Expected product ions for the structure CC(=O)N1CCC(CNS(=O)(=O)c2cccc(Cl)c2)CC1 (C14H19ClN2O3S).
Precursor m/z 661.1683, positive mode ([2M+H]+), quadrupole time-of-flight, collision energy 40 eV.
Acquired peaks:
Major [over 30%]: m/z 331.088 [C14H20ClN2O3S+]
Minor [up to 5%]: m/z 98.098 [C6H12N+]
Ion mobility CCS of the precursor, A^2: 240.9
